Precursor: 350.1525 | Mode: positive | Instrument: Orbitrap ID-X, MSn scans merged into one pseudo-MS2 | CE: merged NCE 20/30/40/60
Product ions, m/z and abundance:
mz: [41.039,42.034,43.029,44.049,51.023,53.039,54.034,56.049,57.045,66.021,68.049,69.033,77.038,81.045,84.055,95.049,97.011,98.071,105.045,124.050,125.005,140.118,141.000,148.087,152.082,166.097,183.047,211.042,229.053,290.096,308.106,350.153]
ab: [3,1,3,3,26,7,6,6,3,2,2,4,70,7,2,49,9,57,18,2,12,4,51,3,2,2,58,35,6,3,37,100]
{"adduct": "[M+H]+", "neutral_mass": "349.1460", "candidate_formulas": "C19H24ClNO3 (+2.2 ppm), C17H23N3O3S (-2.3 ppm), C18H24NO4P (+2.7 ppm), C25H19NO (-4.1 ppm); 33 CHNOPSFCl formulas within 5 ppm", "formula": "C17H23N3O3S", "fragments": "308.106 C14H18N3O3S+, 211.042 C10H11O3S+, 183.047 C9H11O2S+, 141.000 C6H5O2S+, 105.045 C6H5N2+, 98.071 C4H8N3+, 77.038 C6H5+, 51.023 C4H3+", "groups": "amide, sulfone, benzene ring, pyrazole", "smiles": "Cc1cc(NC(=O)CCCS(=O)(=O)c2ccccc2)n(C(C)C)n1"}
